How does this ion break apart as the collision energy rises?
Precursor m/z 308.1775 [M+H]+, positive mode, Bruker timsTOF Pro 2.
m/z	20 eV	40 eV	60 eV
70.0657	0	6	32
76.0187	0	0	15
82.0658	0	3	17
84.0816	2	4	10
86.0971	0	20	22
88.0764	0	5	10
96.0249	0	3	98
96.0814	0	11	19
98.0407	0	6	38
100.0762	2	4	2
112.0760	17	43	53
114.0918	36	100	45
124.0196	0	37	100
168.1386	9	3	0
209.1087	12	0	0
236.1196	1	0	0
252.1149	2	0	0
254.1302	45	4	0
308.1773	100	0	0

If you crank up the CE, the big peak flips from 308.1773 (C16H23FN3O2+) to 124.0196 (C6H3FNO+).
- Which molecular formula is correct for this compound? C16H22FN3O2
- Molecular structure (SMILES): CN1CCOC(CN(CC2CC2)C(=O)c2ccncc2F)C1
